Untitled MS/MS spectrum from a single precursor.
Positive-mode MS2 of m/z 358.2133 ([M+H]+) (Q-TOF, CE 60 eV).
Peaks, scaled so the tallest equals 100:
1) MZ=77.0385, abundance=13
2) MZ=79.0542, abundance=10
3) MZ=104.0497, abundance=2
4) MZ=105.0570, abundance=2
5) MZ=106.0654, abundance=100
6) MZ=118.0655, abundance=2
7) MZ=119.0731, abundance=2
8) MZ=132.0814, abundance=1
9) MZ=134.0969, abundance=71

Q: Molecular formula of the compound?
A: C20H27N3O3
Q: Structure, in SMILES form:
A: CCN(CC(=O)NC1CCC(N2C(=O)CCC2=O)CC1)c1ccccc1
